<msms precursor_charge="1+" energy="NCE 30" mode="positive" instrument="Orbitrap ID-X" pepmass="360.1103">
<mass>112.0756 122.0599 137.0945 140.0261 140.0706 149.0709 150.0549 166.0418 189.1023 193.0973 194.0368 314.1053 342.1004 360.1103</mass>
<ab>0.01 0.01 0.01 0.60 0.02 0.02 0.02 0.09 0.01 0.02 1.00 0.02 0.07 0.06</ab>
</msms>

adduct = [M+H]+
neutral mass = 359.1037
precursor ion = C18H19ClN3O3+
fragments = 194.0368 C10H9ClNO+, 166.0418 C9H9ClN+, 140.0261 C7H7ClN+
formula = C18H18ClN3O3
rdbe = 11
groups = amide; lactam; benzene ring; aryl chloride
smiles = O=C(NC1CCN(c2ccccc2Cl)C1=O)c1onc2c1CCCC2
